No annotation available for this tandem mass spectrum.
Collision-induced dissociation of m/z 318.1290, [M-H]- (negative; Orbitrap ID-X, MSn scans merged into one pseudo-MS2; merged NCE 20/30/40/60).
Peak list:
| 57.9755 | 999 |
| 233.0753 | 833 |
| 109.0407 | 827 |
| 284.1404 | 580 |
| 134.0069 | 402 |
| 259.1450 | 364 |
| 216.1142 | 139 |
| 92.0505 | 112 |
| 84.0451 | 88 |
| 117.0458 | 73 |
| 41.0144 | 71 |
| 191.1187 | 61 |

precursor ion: C16H20N3O2S-
formula: C16H21N3O2S
rdbe: 8
groups: amide, aniline nitrogen, benzene ring
smiles: CC(C)(C)NC(=O)c1ccc(NC(=S)NC(=O)C2CC2)cc1
